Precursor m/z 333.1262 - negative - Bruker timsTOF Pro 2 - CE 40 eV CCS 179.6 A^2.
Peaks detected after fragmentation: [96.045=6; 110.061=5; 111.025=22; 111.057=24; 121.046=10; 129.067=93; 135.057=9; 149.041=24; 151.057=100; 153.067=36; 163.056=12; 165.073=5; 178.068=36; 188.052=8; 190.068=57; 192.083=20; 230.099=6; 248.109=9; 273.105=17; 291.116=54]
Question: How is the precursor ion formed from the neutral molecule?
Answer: [M-H]-
Question: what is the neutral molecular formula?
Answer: C17H19FN2O4
Question: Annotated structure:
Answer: CC(=O)N1CC(O)CC1C(=O)NCc1oc2ccc(F)cc2c1C
Question: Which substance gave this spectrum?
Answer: (2R,4R)-1-acetyl-N-[(5-fluoro-3-methyl-1-benzofuran-2-yl)methyl]-4-hydroxypyrrolidine-2-carboxamide
